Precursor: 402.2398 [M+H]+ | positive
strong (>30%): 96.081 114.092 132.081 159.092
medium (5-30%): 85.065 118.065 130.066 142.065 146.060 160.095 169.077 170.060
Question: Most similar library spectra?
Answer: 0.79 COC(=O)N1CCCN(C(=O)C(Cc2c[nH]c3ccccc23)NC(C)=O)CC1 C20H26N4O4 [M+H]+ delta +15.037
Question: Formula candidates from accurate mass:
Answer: C23H27N7 (-0.7 ppm), C22H31N3O4 (+2.7 ppm), C19H32F5NO2 (-7.0 ppm), C14H30F3N7O3 (-9.2 ppm); 59 CHNOPSFCl formulas within 10 ppm
Question: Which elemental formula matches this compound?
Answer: C22H31N3O4
Question: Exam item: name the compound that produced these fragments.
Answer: N-{1-[4-(hydroxymethyl)-4-methoxypiperidin-1-yl]-3-(1H-indol-3-yl)-1-oxopropan-2-yl}-2-methylpropanamide
Question: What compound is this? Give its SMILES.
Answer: COC1(CO)CCN(C(=O)C(Cc2c[nH]c3ccccc23)NC(=O)C(C)C)CC1
Question: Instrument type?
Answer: Bruker timsTOF Pro 2
Question: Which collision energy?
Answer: 60 eV
Question: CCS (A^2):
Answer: 195.7
